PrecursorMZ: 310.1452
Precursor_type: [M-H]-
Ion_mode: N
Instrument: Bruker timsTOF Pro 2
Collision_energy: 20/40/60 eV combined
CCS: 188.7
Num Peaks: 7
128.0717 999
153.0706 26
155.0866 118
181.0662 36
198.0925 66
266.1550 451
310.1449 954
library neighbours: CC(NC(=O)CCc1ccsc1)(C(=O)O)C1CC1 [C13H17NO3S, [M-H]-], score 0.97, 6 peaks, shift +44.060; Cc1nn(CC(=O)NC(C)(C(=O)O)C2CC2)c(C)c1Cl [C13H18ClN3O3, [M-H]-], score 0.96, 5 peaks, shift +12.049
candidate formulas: C11H23ClFN5O2 (+0.1 ppm), C19H21NO3 (+1.1 ppm), C13H26ClNO5 (+8.1 ppm); 29 CHNOPSFCl formulas within 10 ppm
formula: C19H21NO3
fragments: 266.1550 C18H20NO-; 198.0925 C13H12NO-; 181.0662 C13H9O-; 155.0866 C12H11-; 128.0717 C6H10NO2-
smiles: O=C(O)C1CCCN(C(=O)CCc2ccc3ccccc3c2)C1
